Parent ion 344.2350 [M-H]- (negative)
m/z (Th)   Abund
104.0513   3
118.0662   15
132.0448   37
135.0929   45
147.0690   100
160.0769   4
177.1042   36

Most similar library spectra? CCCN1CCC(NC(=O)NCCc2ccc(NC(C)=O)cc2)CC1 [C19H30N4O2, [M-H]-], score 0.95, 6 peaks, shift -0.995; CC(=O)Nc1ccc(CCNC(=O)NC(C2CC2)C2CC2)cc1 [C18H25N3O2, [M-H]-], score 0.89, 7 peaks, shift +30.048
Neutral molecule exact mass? 345.2416
Formula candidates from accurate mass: C20H31N3O2 (+1.9 ppm), C18H36NO3P (-2.9 ppm), C19H36ClNO2 (-3.4 ppm); 15 CHNOPSFCl formulas within 10 ppm
Assigned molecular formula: C20H31N3O2
Exercise: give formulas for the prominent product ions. 177.1042 C10H13N2O-, 147.0690 C9H9NO-, 135.0929 C8H11N2-, 132.0448 C8H6NO-, 118.0662 C8H8N-
Suggested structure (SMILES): CC(=O)Nc1ccc(CCNC(=O)NC2CCC(C)(C)CC2C)cc1
Instrument: Bruker timsTOF Pro 2
Collision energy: 60 eV
Collision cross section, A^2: 183.3
